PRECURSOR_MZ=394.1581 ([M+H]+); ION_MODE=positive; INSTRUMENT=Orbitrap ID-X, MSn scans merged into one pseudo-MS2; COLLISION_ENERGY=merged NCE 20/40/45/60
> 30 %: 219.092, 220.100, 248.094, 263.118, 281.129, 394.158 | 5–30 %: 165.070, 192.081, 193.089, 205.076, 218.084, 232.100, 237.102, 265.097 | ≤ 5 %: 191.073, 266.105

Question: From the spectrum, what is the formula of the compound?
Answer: C22H23N3O2S
Question: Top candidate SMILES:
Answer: c1cc2nc(C(=O)N3CCSCC3)cc(Nc3cccc(OC)c3)c2cc1C
Question: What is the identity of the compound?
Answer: N-(3-METHOXYPHENYL)-6-METHYL-2-(THIOMORPHOLINE-4-CARBONYL)QUINOLIN-4-AMINE
